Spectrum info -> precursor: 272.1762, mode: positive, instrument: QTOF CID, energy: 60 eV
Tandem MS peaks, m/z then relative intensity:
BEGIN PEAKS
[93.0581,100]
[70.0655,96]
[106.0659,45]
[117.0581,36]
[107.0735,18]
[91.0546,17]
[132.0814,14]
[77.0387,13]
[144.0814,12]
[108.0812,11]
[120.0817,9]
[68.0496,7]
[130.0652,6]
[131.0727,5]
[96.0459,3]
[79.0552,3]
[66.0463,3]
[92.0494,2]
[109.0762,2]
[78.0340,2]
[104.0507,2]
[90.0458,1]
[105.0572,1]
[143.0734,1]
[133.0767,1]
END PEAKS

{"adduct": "[M+H]+", "neutral_mass": "271.1685", "precursor_ion": "C16H22N3O+", "fragments": "132.0814 C9H10N+; 117.0581 C8H7N+; 107.0735 C7H9N+; 106.0659 C7H8N+; 93.0581 C6H7N+; 91.0546 C7H7+; 77.0387 C6H5+; 70.0655 C4H8N+", "diagnostic_ions": "77.0387 = phenyl, 70.0655 = pyrrolinium (proline/pyrrolidine immonium)", "formula": "C16H21N3O", "rdbe": "8", "groups": "amide, aniline nitrogen, nitrile, benzene ring, pyrrolidine", "smiles": "CN(c1ccccc1)C1CCN(C(=O)CCCC#N)C1", "name": "5-{3-[methyl(phenyl)amino]pyrrolidin-1-yl}-5-oxopentanenitrile"}
